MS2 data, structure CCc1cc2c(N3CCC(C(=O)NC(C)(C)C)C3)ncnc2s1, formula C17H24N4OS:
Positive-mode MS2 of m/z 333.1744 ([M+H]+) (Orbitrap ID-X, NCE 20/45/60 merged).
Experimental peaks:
(333.1745,100) (C17H25N4OS+)
(260.0853,52) (C13H14N3OS+)
(277.1122,28) (C13H17N4OS+)
(242.0748,11) (C13H12N3S+)
(232.0906,9) (C12H14N3S+)
(57.0698,6) (C4H9+)
(98.0599,6) (C5H8NO+)
(192.0591,5) (C9H10N3S+)
